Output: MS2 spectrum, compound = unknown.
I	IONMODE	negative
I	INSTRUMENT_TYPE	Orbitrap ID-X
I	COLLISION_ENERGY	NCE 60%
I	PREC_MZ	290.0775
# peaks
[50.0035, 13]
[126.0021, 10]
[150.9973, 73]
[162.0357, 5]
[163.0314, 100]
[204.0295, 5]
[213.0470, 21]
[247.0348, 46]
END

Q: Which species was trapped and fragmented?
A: [M-H]-
Q: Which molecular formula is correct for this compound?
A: C14H14FN3OS
Q: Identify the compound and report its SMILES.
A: CN1CCc2nc(NC(=O)c3cccc(F)c3)sc2C1
Q: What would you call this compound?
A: 3-FLUORO-N-{5-METHYL-4H,5H,6H,7H-[1,3]THIAZOLO[5,4-C]PYRIDIN-2-YL}BENZAMIDE
